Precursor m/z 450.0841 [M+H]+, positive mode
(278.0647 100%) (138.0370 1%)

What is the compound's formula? C21H20FNO5S2
Formula, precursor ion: C21H21FNO5S2+
Equivalents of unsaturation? 12
2D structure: COc1ccc(S(=O)(=O)C(CNC(=O)COc2ccccc2F)c2cccs2)cc1
MS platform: Orbitrap ID-X
Which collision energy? 15% (normalized)
